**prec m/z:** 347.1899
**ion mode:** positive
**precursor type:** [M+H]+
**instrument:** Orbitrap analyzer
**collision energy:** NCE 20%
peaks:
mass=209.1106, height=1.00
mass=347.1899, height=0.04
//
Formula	C18H26N4OS
Precursor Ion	C18H27N4OS+
Fragments	209.1106 C11H17N2S+
Rdbe	8
Smiles	Cc1nc(C)nc(OCC2CCN(Cc3csc(C)n3)CC2)c1C
